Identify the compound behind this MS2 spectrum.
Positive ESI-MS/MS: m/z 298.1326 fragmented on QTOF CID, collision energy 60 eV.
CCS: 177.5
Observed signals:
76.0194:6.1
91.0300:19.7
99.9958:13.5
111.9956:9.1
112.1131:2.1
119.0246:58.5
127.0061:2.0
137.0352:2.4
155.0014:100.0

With [M+H]+ as the ion type, we get M = 298.1326 - 1.0073 = 297.1253.
28 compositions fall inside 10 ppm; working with C14H20ClN3O2 (+3.1 ppm; RDBE 6).
Proposed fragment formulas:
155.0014 C6H4ClN2O+, loss of C8H17NO
119.0246 C6H3N2O+, loss of C8H18ClNO
111.9956 C5H3ClN+, loss of C9H18N2O2
76.0194 C5H2N+, loss of C9H19ClN2O2
Conclusion: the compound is COCC1(C)CCN(C(=O)Nc2cncc(Cl)c2)CC1, formula C14H20ClN3O2.
